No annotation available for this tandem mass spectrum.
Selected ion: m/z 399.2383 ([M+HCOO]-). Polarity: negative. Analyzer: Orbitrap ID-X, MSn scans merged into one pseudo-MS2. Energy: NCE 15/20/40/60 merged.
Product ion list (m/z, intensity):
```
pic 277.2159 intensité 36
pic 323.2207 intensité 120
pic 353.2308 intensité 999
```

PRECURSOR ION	C21H35O7-
NEUTRAL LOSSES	CH2O2 (formic acid from the adduct) to 353.2308
FORMULA	C20H34O5
SMILES	CC1(CCC(CO)CCO)C(C)CCC2(CO)C(C(=O)O)=CCCC21
